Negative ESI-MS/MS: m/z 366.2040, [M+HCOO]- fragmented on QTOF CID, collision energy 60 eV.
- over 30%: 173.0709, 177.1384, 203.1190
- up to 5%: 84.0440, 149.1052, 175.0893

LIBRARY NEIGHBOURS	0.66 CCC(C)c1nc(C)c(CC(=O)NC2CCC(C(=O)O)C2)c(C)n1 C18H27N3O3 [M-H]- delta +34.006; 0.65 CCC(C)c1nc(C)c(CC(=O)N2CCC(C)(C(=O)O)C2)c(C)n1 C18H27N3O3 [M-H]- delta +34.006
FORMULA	C17H27N3O3
SMILES	c1(C)nc(C(C)CC)nc(C)c1CC(=O)N1CC(O)CC1CO
